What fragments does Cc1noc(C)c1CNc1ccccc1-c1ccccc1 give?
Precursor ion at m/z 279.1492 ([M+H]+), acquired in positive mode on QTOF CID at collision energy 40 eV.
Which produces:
Strong (over 30%): 68.050 [C4H6N+]	110.060 [C6H8NO+]	170.096 [C12H12N+]. Medium (5 to 30%): 82.065 [C5H8N+]	165.070 [C13H9+]	180.080 [C13H10N+]	182.097 [C13H12N+]	194.097.
